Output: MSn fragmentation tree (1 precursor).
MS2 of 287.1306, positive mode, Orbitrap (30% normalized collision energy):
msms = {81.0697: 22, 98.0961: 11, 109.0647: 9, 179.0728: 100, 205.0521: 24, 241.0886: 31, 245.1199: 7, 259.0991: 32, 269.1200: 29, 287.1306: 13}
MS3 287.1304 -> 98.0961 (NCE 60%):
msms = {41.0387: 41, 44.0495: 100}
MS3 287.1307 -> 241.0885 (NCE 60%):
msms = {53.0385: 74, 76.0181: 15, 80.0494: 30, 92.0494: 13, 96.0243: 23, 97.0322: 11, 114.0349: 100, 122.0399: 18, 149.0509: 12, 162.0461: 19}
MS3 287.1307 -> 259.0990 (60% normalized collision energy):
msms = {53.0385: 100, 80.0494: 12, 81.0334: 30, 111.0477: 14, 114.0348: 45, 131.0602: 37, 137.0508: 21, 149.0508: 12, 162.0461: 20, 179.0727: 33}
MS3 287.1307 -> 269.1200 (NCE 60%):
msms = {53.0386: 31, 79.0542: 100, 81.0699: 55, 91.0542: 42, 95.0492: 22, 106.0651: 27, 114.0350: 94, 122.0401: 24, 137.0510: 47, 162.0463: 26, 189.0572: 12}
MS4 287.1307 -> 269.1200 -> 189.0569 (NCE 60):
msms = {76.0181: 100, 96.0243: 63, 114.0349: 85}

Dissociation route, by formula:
C15H16FN4O+ -(C9H4FN3O)-> C6H12N+
C15H16FN4O+ -(C2H6O)-> C13H10FN4+
C15H16FN4O+ -(C2H4)-> C13H12FN4O+
C15H16FN4O+ -(H2O)-> C15H14FN4+ -(C6H8)-> C9H6FN4+
{"adduct": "[M+H]+", "formula": "C15H15FN4O", "smiles": "O=C(Nc1ccn(-c2ncccc2F)n1)C1CC12CCC2", "name": "N-[1-(3-fluoropyridin-2-yl)-1H-pyrazol-3-yl]spiro[2.3]hexane-1-carboxamide"}
